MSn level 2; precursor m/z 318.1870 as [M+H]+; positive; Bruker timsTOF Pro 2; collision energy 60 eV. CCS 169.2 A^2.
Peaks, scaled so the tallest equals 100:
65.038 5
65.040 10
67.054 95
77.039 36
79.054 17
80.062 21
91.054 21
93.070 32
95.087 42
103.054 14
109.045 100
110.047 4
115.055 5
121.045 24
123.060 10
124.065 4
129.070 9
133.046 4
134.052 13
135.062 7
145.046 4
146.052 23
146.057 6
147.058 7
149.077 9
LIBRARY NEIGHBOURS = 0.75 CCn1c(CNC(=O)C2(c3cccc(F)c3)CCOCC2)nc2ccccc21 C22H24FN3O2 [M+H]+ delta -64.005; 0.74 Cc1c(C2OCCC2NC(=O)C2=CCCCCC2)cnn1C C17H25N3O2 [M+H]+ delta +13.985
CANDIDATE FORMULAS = C10H26F2N5O2P (+1.6 ppm), C19H24FNO2 (+1.9 ppm), C9H25F2N7OS (-3.8 ppm), C22H23NO (+5.5 ppm), C14H24F5NO (+6.0 ppm); 19 CHNOPSFCl formulas within 10 ppm
FORMULA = C19H24FNO2
PRECURSOR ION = C19H25FNO2+
RDBE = 8
SMILES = O=C(NC(C1CC1)C1CC1)C1(c2cccc(F)c2)CCOCC1
